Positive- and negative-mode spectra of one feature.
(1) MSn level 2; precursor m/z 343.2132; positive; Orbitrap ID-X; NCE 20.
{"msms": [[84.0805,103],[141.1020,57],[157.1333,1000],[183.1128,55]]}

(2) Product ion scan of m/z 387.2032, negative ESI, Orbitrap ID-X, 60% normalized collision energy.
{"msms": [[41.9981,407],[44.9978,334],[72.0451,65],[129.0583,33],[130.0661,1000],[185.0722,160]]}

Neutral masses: 342.2059 from 343.2132 as [M+H]+, 342.2050 from 387.2032 as [M+HCOO]-.
{"formula": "C19H26N4O2", "fragments": "from the [M+H]+ precursor, 183.1128 C9H15N2O2+; 157.1333 C8H17N2O+; 141.1020 C7H13N2O+; 84.0805 C5H10N+", "smiles": "CC(=O)N(C)C1CCN(C(=O)NCCc2cccc3[nH]ccc23)CC1"}
